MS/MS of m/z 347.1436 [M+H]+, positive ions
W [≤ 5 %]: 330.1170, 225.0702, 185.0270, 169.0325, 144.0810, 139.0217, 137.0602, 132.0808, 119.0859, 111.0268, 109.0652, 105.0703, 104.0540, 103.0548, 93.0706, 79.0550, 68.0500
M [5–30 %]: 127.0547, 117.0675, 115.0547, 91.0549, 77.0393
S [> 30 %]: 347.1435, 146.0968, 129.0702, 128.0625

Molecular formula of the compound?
C18H22N2O3S
Which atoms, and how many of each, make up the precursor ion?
C18H23N2O3S+
Fragmentation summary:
185.0270 C8H9O3S+; 146.0968 C10H12N+; 129.0702 C10H9+; 128.0625 C10H8+; 127.0547 C10H7+; 115.0547 C9H7+; 91.0549 C7H7+; 77.0393 C6H5+
Structure, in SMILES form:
COc1ccc(C)cc1S(=O)(=O)NC1CNCC1c1ccccc1
Structure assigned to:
rac-2-methoxy-5-methyl-N-[(3R,4S)-4-phenylpyrrolidin-3-yl]benzene-1-sulfonamide
MS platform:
Bruker timsTOF Pro 2
Collision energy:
stepped 20/40/60 eV
Collision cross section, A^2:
182.9
